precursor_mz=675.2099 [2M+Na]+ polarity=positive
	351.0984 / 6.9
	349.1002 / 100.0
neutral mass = 326.1100
formula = C15H19FN2O3S
precursor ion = C30H38F2N4NaO6S2+
instrument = Bruker timsTOF Pro 2
collision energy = 40 eV
ccs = 239.6
